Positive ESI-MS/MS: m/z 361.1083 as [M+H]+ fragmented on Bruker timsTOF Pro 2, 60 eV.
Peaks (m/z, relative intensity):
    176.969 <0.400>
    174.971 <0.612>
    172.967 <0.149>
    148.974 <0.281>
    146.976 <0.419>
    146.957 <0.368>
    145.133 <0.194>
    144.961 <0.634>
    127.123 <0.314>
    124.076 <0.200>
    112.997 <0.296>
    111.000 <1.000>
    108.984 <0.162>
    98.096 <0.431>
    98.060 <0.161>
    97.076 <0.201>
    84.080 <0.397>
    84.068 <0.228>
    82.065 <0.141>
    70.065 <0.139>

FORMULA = C16H22Cl2N2O3
SMILES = CC(O)CN1CCN(C(=O)CCOc2ccc(Cl)cc2Cl)CC1
